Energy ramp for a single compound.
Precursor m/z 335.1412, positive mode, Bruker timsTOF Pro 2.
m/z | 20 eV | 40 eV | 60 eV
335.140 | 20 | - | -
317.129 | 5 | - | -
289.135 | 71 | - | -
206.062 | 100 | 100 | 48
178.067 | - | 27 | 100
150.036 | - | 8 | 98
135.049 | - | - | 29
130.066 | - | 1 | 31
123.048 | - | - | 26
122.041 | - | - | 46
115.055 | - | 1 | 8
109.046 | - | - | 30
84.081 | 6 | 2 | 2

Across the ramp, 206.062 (C11H9FNO2+) is the base peak at the low end and 178.067 (C10H9FNO+) at the high end.
ADDUCT: [M+H]+
FRAGMENTS: 289.135 C16H18FN2O2+, 206.062 C11H9FNO2+, 178.067 C10H9FNO+, 150.036 C8H5FNO+, 135.049 C8H6FN+, 123.048 C7H6FN+, 122.041 C7H5FN+, 109.046 C7H6F+
FORMULA: C17H19FN2O4
NAME: 1-[2-fluoro-5-(2-oxopyrrolidin-1-yl)benzoyl]piperidine-2-carboxylic acid
SMILES: N1(C(=O)c2cc(N3CCCC3=O)ccc2F)CCCCC1C(=O)O
